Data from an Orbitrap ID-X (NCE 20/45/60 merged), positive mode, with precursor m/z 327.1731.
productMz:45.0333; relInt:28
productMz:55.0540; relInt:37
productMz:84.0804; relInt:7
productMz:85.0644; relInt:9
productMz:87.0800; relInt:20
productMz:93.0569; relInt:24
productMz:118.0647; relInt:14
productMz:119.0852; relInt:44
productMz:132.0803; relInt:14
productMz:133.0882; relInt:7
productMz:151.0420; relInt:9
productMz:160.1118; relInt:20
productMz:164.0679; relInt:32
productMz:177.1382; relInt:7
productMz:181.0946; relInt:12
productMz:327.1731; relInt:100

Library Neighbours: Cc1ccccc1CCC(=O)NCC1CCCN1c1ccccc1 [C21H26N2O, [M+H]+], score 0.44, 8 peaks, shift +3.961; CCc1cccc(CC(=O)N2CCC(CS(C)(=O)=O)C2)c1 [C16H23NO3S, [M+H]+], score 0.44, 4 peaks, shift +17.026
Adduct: [M+H]+
Candidate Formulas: C16H26N2O3S (-1.8 ppm), C16H23F5O (-3.3 ppm), C17H27O4P (+3.5 ppm), C24H22O (-3.8 ppm), C9H26N8OS2 (-3.9 ppm); 19 CHNOPSFCl formulas within 5 ppm
Formula: C16H26N2O3S
Smiles: COCC(C)CS(=O)(=O)N1CCCC1CCc1ccccn1
